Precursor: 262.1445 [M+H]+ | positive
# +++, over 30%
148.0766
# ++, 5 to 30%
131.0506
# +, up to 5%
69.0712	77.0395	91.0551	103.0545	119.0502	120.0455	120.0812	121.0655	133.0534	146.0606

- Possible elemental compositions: C8H19N7OS (+0.2 ppm), C15H19NO3 (+2.8 ppm), C13H21F2NS (+3.6 ppm), C10H19F4NO2 (+7.8 ppm), C8H16FN7O2 (+8.7 ppm); 9 CHNOPSFCl formulas within 10 ppm
- What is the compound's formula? C15H19NO3
- Main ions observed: 148.0766 C9H10NO+; 131.0506 C9H7O+; 121.0655 C8H9O+; 91.0551 C7H7+
- Which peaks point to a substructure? 91.0551 = benzyl/tropylium
- Substructures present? carboxylic acid, tertiary amine, benzene ring, prenyl
- Structure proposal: CC(C)=CCN1CCOc2ccccc2C1C(=O)O
- MS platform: Bruker timsTOF Pro 2
- Energy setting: 40 eV
- CCS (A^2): 158.2
